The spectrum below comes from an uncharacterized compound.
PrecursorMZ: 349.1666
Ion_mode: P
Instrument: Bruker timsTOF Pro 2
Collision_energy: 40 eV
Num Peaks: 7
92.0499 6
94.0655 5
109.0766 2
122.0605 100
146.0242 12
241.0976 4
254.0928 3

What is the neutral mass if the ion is [M+H]+? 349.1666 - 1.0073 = 348.1593 Da.
10 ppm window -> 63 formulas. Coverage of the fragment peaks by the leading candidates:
C13H20N10S 0.0 ppm, 100%
C14H26Cl2N6 -0.8 ppm, 100%
C20H20N4O2 +2.0 ppm, 100%
C15H21ClN8 +4.5 ppm, 100%
Equal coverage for C20H20N4O2 and C13H20N10S in the MS/MS; the formula we report is C20H20N4O2 (+2.0 ppm, RDBE 13).
Peak-by-peak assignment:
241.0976 C14H13N2O2+, loss of C6H8N2
146.0242 C8H4NO2+, loss of C12H17N3
122.0605 C7H8NO+, loss of C13H13N3O
94.0655 C6H8N+, loss of C14H13N3O2
92.0499 C6H6N+, loss of C14H15N3O2
Fragment-to-structure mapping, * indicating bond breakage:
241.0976 *C(=O)c1ccccc1NC(=O)c1ccc(C)n1C
146.0242 *C(=O)Nc1ccccc1C(*)=O
122.0605 *C(=O)c1ccc(C)n1C
94.0655 *c1ccc(C)n1C
The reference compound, Cc1ccc(C(=O)Nc2ccccc2C(=O)NCc2cccnc2)n1C, has the formula C20H20N4O2.
Heads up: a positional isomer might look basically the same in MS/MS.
